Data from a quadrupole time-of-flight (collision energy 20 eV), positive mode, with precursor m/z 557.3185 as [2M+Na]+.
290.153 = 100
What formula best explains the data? C15H22FNO2. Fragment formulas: 290.153 C15H22FNNaO2+.
